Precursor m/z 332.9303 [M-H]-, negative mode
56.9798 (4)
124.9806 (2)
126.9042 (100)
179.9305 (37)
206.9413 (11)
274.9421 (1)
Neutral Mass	333.9385
Formula	C8H7IN4OS
Smiles	Cn1ncc(I)c1C(=O)Nc1nccs1
Instrument	Orbitrap ID-X
Collision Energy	NCE 60
